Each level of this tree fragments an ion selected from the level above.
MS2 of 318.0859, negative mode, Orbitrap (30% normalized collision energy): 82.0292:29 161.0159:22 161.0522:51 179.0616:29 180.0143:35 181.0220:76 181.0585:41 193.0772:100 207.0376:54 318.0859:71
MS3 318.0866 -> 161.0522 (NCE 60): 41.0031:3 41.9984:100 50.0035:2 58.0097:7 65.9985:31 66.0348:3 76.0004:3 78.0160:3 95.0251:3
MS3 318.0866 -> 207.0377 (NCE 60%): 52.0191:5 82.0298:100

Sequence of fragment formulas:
C13H12F4N3O2- -(C4H6F3NO2)-> C9H6FN2-
adduct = [M-H]-
formula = C13H13F4N3O2
smiles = O=C(CN1CCN(c2ccc(F)cc2)C1=O)NCC(F)(F)F
